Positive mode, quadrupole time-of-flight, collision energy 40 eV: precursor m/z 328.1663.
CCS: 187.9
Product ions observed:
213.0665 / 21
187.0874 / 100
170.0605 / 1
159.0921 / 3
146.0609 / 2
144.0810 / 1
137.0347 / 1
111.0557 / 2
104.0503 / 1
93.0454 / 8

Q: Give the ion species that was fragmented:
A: [M+H]+
Q: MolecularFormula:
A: C18H21N3O3
Q: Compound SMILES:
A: O=C(Nc1ccnc(Oc2ccccc2)c1)NC1CCC(O)CC1
